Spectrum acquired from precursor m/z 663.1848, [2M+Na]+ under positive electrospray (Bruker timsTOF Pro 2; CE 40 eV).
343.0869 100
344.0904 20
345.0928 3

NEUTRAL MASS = 320.0972
FORMULA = C16H14F2N2O3
